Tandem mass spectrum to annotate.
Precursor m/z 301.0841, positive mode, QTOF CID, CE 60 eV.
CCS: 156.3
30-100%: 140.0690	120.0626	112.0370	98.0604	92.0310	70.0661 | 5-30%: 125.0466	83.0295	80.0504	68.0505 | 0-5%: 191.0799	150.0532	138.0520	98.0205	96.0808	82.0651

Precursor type [M+H]+; M(neutral) = 301.0841 - 1.0073 = 300.0768 Da.
Considering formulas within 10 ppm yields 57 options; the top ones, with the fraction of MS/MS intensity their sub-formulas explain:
C13H9FN6O2 -0.9 ppm, 100%
C10H13ClF4N4 +1.1 ppm, 100%
C8H9F5N6O +3.4 ppm, 100%
C8H12F4N6S -4.0 ppm, 100%
C10H15F3N2O3S +4.3 ppm, 100%
Both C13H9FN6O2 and C10H15F3N2O3S rationalize the MS/MS pattern to the same extent, and the correct formula is C10H15F3N2O3S (+4.3 ppm, RDBE 3).
MS2 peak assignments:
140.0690 C5H9F3N+, loss of C5H7NO3S
120.0626 C5H8F2N+, loss of C5H8FNO3S
112.0370 C3H5F3N+, loss of C7H11NO3S
92.0310 C3H4F2N+, loss of C7H12FNO3S
70.0661 C4H8N+, loss of C6H8F3NO3S
Portions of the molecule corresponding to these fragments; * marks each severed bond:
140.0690 *N(CC(F)(F)F)C1CC1
70.0661 *CN(*)C1CC1
Final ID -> CN1CCC(C(=O)N(CC(F)(F)F)C2CC2)S1(=O)=O | C10H15F3N2O3S
